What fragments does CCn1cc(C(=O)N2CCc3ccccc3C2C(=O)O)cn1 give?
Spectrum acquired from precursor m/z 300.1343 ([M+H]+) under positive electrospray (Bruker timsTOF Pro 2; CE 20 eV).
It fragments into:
123.056	100
132.082	28
254.129	7
95.025	6
CCS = 169.0
